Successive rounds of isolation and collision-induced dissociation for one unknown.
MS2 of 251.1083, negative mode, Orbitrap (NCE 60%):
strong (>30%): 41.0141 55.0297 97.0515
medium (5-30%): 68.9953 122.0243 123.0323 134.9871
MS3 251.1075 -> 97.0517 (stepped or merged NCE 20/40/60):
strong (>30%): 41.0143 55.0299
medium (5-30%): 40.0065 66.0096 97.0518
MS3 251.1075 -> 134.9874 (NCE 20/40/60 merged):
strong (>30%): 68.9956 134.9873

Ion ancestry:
C10H15N6S- -(C7H10N2S)-> C3H5N4-
{"adduct": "[M-H]-", "formula": "C10H16N6S", "smiles": "CN=C(NC#N)NCCSCc1nc[nH]c1C", "name": "cimetidine"}
